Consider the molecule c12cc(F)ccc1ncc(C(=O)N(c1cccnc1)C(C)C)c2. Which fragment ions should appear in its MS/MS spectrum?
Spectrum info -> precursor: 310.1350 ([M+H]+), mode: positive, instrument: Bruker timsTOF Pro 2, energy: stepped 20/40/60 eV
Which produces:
78.034;4 <C5H4N+>
95.061;4 <C5H7N2+>
96.045;14
101.039;5
121.040;11 <C6H5N2O+>
126.034;4 <C9H4N+>
135.092;6 <C8H11N2+>
146.041;39 <C9H5FN+>
147.048;29 <C9H6FN+>
148.056;30 <C9H7FN+>
164.051;5
173.052;7 <C10H6FN2+>
174.036;12 <C10H5FNO+>
176.051;19 <C10H7FNO+>
268.088;44 <C15H11FN3O+>
310.136;100 <C18H17FN3O+>
